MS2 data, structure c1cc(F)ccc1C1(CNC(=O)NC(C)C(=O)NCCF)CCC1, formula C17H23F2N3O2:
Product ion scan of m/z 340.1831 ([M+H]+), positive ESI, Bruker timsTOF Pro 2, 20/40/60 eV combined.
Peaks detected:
DOMINANT, above 30% of base peak: m/z 135.0934 [C5H12FN2O+]
INTERMEDIATE, 5-30%: m/z 109.0451 [C7H6F+], 277.1357 [C15H18FN2O2+]
MINOR, below 5%: m/z 249.1392 [C14H18FN2O+]
CCS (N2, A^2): 173.2
